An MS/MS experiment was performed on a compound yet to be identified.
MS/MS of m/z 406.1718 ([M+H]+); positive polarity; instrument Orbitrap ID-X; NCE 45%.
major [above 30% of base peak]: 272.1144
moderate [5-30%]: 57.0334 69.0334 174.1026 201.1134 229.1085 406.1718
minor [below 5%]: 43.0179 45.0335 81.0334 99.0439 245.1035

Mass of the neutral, [M+H]+ basis: 406.1718 - 1.0073 = 405.1645 Da
The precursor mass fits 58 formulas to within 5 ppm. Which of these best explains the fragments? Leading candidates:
C18H23N5O6 -0.8 ppm, 100%
C10H26F2N9O2PS +2.3 ppm, 100%
C19H24FN5O2S +2.6 ppm, 100%
Equal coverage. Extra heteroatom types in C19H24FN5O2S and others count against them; C18H23N5O6 stands (-0.8 ppm, RDBE 10).
Main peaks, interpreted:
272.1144 C13H14N5O2+, loss of C5H10O4
245.1035 C12H13N4O2+, loss of C6H11NO4
229.1085 C12H13N4O+, loss of C6H11NO5
99.0439 C5H7O2+, loss of C13H17N5O4
81.0334 C5H5O+, loss of C13H19N5O5
69.0334 C4H5O+, loss of C14H19N5O5
57.0334 C3H5O+, loss of C15H19N5O5
45.0335 C2H5O+, loss of C16H19N5O5
43.0179 C2H3O+, loss of C16H21N5O5
Fragmentation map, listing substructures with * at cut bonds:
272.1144 *n1c2nc(=O)[nH]c(=O)c-2nc2cc(C)c(N(C)C)cc21
These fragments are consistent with Roseoflavin, C18H23N5O6 (Cc1cc2nc3c(=O)[nH]c(=O)nc-3n(CC(O)C(O)C(O)CO)c2cc1N(C)C).
What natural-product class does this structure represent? Alkaloids / Pseudoalkaloids / pteridine alkaloids
From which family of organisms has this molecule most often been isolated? Streptomycetaceae
